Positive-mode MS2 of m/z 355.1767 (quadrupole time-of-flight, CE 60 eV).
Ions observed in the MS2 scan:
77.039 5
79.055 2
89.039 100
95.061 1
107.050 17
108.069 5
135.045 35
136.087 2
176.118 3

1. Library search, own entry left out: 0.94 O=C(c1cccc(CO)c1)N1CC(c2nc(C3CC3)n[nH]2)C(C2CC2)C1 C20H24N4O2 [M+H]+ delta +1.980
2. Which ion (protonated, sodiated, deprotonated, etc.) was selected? [M+H]+
3. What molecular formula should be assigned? C19H22N4O3
4. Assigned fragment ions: 135.045 C8H7O2+, 108.069 C6H8N2+, 107.050 C7H7O+, 89.039 C7H5+, 77.039 C6H5+
5. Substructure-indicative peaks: 77.039 = phenyl
6. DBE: 11
7. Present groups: amide; lactam; alcohol; benzene ring; pyrimidine
8. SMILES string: Cc1nccc(CN2CCCC(NC(=O)c3cccc(CO)c3)C2=O)n1
9. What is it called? 3-(hydroxymethyl)-N-{1-[(2-methylpyrimidin-4-yl)methyl]-2-oxopiperidin-3-yl}benzamide
